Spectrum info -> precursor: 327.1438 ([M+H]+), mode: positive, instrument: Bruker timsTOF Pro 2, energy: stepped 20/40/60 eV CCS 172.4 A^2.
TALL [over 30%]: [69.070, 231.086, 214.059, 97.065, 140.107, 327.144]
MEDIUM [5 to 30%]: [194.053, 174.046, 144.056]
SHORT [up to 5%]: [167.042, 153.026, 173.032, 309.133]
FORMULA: C15H17F3N4O
GROUPS: amide; aniline nitrogen; nitrile; pyridine; trifluoromethyl
NAME: N-(2-{[3-cyano-6-(trifluoromethyl)pyridin-2-yl]amino}ethyl)cyclopentanecarboxamide
SMILES: N#Cc1ccc(C(F)(F)F)nc1NCCNC(=O)C1CCCC1
